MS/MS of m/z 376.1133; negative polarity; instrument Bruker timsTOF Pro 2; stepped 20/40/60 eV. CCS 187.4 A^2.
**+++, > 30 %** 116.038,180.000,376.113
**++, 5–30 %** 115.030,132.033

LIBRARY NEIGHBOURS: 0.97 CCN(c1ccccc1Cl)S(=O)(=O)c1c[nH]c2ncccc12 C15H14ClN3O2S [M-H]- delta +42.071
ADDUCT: [M-H]-
NEUTRAL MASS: 377.1198
CANDIDATE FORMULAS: C16H22F2NO5P (+0.6 ppm), C21H19N3O2S (+2.1 ppm), C15H19ClF3N5O (-6.5 ppm); 117 CHNOPSFCl formulas within 10 ppm
FORMULA: C21H19N3O2S
FRAGMENTS: 180.000 C7H4N2O2S-, 116.038 C7H4N2-, 115.030 C7H3N2-
SMILES: O=S(=O)(c1c[nH]c2ncccc12)N(CCc1ccccc1)c1ccccc1
